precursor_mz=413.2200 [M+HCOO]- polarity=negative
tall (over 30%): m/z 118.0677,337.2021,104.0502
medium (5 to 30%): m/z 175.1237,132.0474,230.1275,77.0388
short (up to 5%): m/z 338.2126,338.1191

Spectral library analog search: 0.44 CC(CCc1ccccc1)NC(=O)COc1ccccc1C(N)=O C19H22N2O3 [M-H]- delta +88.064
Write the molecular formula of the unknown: C21H28N4O2
Any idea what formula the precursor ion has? C22H29N4O4-
Main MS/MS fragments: 337.2021 C20H25N4O-, 175.1237 C11H15N2-, 132.0474 C8H6NO-, 118.0677 C8H8N-, 104.0502 C7H6N-, 77.0388 C6H5-
SMILES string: CC1CCN(c2ccc(CNC(=O)NC(CO)c3ccccc3)cn2)CC1
Which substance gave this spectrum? 1-(2-hydroxy-1-phenylethyl)-3-{[6-(4-methylpiperidin-1-yl)pyridin-3-yl]methyl}urea
Which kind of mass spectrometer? Bruker timsTOF Pro 2
CE: 40 eV
Collision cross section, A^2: 213.6
